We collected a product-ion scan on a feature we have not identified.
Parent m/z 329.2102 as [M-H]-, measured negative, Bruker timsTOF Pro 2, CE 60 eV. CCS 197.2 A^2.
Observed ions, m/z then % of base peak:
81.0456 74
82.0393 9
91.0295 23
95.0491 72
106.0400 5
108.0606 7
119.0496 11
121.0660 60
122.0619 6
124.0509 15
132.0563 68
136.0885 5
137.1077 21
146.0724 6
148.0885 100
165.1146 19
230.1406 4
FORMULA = C17H26N6O
SMILES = Cc1nc(C2CCCCN2C(=O)c2cn(C(C)(C)C)nc2C)n[nH]1
